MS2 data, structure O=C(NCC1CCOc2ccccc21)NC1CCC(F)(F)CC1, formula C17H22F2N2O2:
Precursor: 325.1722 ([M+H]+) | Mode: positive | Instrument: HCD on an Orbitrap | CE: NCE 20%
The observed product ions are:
abundant (30-100%): 147.0804 / 164.1071
less abundant (5-30%): 136.0932
low abundance (0-5%): 325.1728
